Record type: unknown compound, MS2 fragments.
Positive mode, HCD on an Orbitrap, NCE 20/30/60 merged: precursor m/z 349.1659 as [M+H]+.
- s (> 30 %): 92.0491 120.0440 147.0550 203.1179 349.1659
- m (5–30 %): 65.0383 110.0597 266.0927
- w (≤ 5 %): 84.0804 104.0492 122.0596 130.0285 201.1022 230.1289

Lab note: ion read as [M+H]+, so M = 349.1659 - 1.0073 = 348.1586 Da.
Even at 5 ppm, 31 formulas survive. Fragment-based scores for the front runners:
C20H20N4O2 0.0 ppm, 99%
C11H22FN8O2P -0.3 ppm, 99%
C10H18F2N10O2 +1.1 ppm, 97%
C17H21FN4O3 -3.3 ppm, 98%
C13H17FN10O +4.4 ppm, 98%
Parsimony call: C20H20N4O2 (0.0 ppm, RDBE 13) beats C11H22FN8O2P, which covers the fragments equally but needs more heteroatom kinds.
Product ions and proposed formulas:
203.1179 C12H15N2O+, loss of C8H6N2O
147.0550 C8H7N2O+, loss of C12H14N2O
120.0440 C7H6NO+, loss of C13H15N3O
110.0597 C6H8NO+, loss of C14H13N3O
92.0491 C6H6N+, loss of C14H15N3O2
65.0383 C5H5+, loss of C15H16N4O2
These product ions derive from Cc1ccncc1C(=O)N1CCC(n2cnc3ccccc3c2=O)CC1, molecular formula C20H20N4O2.
